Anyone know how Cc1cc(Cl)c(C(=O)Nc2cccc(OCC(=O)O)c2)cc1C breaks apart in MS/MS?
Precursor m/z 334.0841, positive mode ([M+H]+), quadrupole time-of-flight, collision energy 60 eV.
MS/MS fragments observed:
77.039 (49, C6H5+), 102.046 (6, C8H6+), 103.055 (100, C8H7+), 104.062 (37, C8H8+), 139.031 (67, C8H8Cl+), 167.026 (54, C9H8ClO+)
CCS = 177.6
